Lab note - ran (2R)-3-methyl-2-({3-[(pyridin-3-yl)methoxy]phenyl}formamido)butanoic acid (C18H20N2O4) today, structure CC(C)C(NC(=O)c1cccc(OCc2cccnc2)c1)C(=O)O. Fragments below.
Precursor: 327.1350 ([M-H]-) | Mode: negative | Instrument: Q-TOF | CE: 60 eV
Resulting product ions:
**above 30% of base peak** 92.0263 [C6H4O-]; 147.0325 [C8H5NO2-]; 176.0718 [C10H10NO2-]
**5-30%** 105.0340 [C7H5O-]; 118.0286 [C7H4NO-]; 121.0293 [C7H5O2-]; 146.0262 [C8H4NO2-]; 190.0872 [C11H12NO2-]
**below 5%** 147.0825; 148.0739; 154.0660 [C11H8N-]; 184.0758 [C12H10NO-]
CCS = 179.4
